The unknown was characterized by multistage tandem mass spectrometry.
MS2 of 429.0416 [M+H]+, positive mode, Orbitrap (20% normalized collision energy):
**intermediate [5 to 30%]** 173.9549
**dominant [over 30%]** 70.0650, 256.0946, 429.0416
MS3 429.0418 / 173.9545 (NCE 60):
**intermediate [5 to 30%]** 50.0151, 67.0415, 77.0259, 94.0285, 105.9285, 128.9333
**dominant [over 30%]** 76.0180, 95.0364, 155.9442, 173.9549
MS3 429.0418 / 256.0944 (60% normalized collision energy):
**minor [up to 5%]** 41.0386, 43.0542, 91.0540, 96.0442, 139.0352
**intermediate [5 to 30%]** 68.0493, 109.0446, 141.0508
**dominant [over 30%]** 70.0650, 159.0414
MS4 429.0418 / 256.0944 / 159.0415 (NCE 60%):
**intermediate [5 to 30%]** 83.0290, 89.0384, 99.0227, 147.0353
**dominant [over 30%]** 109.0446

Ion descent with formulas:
C18H17BrF3N2O2+, minus C13H12F3NO gives C5H5BrNO+
C18H17BrF3N2O2+, minus C5H4BrNO gives C13H13F3NO+, minus C5H7NO gives C8H6F3+
FORMULA: C18H16BrF3N2O2
NAME: 1-{3-[(5-bromopyridin-2-yl)oxy]pyrrolidin-1-yl}-2-[3-(trifluoromethyl)phenyl]ethan-1-one
SMILES: O=C(Cc1cccc(C(F)(F)F)c1)N1CCC(Oc2ccc(Br)cn2)C1
